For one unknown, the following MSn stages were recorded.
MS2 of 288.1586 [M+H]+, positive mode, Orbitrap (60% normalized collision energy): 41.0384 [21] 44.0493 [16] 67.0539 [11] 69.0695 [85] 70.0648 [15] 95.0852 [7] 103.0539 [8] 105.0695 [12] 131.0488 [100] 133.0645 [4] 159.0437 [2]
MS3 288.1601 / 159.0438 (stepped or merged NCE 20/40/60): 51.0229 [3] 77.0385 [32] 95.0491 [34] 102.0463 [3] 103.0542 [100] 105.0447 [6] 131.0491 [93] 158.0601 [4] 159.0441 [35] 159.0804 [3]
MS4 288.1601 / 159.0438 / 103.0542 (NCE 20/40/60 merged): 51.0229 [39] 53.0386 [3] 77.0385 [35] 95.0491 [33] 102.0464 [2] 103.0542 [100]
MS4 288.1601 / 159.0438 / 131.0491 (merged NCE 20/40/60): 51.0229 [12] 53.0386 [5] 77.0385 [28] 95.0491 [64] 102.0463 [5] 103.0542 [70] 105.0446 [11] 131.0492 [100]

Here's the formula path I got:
C17H22NO3+, minus C7H15NO gives C10H7O2+, minus C2O2 gives C8H7+
C17H22NO3+, minus C7H15NO gives C10H7O2+, minus CO gives C9H7O+
Predicted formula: C17H21NO3
In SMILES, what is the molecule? CC1CC(NC(=O)Cc2coc3ccccc23)CC(C)O1
